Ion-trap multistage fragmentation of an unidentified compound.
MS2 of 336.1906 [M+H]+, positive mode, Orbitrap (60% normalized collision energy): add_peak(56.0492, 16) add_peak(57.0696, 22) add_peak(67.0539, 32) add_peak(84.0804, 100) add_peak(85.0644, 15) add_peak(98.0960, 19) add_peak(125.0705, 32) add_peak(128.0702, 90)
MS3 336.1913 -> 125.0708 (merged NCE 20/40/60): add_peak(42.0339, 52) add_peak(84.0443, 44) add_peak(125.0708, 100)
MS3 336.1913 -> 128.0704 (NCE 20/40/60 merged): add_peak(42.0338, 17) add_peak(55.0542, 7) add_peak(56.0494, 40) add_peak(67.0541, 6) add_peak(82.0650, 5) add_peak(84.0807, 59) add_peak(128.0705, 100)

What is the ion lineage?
C17H26N3O4+ -(C11H17NO3)-> C6H9N2O+
C17H26N3O4+ -(C11H16N2O2)-> C6H10NO2+
{"formula": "C17H25N3O4", "smiles": "Cc1cc(OC2CCCN(C(=O)OC3CCOCC3)C2)nc(C)n1"}
